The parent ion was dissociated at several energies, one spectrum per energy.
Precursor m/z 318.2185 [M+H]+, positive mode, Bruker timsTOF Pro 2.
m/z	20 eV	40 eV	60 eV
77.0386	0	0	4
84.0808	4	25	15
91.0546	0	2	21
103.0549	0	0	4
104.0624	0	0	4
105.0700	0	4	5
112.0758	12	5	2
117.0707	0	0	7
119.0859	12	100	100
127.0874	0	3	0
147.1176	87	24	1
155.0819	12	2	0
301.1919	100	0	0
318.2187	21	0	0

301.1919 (C18H25N2O2+) is most intense at low collision energy but is overtaken by 119.0859 (C9H11+) at high collision energy.
FRAGMENTS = 301.1919 C18H25N2O2+, 155.0819 C7H11N2O2+, 147.1176 C11H15+, 119.0859 C9H11+, 112.0758 C6H10NO+, 91.0546 C7H7+, 84.0808 C5H10N+
FORMULA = C18H27N3O2
SMILES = Cc1ccc(CC(C)NC(=O)C2CCCN(C(N)=O)C2)c(C)c1
